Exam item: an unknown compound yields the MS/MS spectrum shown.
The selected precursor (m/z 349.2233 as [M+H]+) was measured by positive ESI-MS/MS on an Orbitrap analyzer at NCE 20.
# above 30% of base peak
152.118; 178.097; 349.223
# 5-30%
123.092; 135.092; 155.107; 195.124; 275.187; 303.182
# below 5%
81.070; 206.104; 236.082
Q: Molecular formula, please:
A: C18H28N4O3
Q: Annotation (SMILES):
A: CCOC(=O)C1CCC(NC(=O)N2CCC(c3cnn(C)c3)C2)CC1
